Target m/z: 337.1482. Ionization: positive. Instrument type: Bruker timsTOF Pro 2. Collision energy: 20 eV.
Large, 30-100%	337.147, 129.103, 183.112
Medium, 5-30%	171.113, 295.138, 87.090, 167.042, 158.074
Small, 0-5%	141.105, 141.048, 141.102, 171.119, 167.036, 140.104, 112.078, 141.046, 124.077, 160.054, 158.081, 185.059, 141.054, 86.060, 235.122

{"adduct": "[M+H]+", "formula": "C16H18F2N4O2", "groups": "amide, aniline nitrogen, nitrile, benzene ring, piperazine, aryl fluoride", "smiles": "CC(=O)N1CCN(C(=O)CCNc2c(F)cc(C#N)cc2F)CC1", "name": "4-{[3-(4-acetylpiperazin-1-yl)-3-oxopropyl]amino}-3,5-difluorobenzonitrile"}
